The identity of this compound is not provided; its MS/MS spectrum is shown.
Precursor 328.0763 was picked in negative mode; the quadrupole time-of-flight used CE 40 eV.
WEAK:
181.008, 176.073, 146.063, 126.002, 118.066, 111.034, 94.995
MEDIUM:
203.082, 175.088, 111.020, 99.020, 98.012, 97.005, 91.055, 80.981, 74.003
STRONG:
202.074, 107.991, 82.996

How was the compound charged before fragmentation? [M-H]-
Formula: C16H15N3O3S
What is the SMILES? O=C(Cn1nc(-c2cccs2)oc1=O)NCCc1ccccc1
Name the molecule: 2-[2-oxo-5-(thiophen-2-yl)-2,3-dihydro-1,3,4-oxadiazol-3-yl]-N-(2-phenylethyl)acetamide
